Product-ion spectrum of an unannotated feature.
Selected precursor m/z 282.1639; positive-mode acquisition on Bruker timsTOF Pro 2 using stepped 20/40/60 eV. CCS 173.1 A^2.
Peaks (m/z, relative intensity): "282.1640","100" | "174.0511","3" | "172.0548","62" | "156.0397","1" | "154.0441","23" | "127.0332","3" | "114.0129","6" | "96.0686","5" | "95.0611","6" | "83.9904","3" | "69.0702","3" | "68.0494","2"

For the [M+H]+ case the neutral comes to 282.1639 - 1.0073 = 281.1566 Da.
15 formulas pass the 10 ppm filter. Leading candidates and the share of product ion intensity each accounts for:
C14H23N3OS +1.6 ppm, 99%
C12H25FNO3P +3.6 ppm, 84%
C11H21F2N3O3 +5.4 ppm, 89%
Preferred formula C14H23N3OS -- +1.6 ppm, RDBE 5, strongest fragment support.
Fragment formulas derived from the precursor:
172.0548 C6H10N3OS+, loss of C8H14
154.0441 C6H8N3S+, loss of C8H16O
114.0129 C3H4N3S+, loss of C11H20O
69.0702 C5H9+, loss of C9H15N3OS
Substructure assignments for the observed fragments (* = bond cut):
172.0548 *Sc1nnc(CO)n1C1CC1
Verdict: OCc1nnc(SCC2CCCCCC2)n1C1CC1 (formula C14H23N3OS).
